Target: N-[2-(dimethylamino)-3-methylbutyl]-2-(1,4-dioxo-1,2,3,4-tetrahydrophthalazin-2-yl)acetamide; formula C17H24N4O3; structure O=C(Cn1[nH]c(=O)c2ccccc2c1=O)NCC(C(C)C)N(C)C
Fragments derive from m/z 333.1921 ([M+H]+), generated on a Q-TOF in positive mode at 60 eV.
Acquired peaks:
above 30% of base peak: 130.029 | 5-30%: 175.051, 163.051, 148.040, 102.034 | below 5%: 129.034, 100.113, 90.034
